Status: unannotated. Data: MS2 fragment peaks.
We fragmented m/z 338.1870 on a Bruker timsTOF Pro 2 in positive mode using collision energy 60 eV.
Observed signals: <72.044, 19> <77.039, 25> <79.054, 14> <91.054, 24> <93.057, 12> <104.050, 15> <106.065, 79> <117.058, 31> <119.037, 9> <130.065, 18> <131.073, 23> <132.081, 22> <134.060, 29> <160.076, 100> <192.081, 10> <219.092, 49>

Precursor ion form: [M+H]+. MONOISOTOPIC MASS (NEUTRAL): 337.1790. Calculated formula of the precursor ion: C20H24N3O2+. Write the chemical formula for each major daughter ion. 219.092 C15H11N2+, 160.076 C10H10NO+, 106.065 C7H8N+. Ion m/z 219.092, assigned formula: C15H11N2+. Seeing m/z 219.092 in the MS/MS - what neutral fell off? C5H13NO2. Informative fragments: 77.039 = phenyl. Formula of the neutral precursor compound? C20H23N3O2. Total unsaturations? 11. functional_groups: amide, lactam, aniline nitrogen, benzene ring. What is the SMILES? Cc1ccc(C(=O)N(C)C)cc1NC1CCN(c2ccccc2)C1=O.
